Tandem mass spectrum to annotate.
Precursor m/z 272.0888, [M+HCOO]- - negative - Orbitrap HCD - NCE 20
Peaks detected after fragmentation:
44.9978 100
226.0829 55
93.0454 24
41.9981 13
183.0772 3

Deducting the [M+HCOO]- adduct from the precursor gives 272.0888 - 44.9982 = 227.0906 Da.
Mass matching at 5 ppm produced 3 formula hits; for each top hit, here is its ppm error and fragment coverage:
C9H13N3O4 0.0 ppm, 100%
C7H15F2N3OS +0.9 ppm, 88%
C9H19ClFNS -2.1 ppm, 86%
C9H13N3O4 accounts for the largest share of fragment intensity and is selected (0.0 ppm, RDBE 5).
Product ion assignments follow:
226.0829 C9H12N3O4-, loss of formic acid from the adduct (CH2O2)
93.0454 C5H5N2-, loss of C5H9NO6
41.9981 CNO-, loss of C9H14N2O5; cyanate
What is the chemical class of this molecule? Pyrimidine 2-deoxyribonucleosides
So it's Nc1ccn(C2CC(O)C(CO)O2)c(=O)n1, which fits C9H13N3O4.
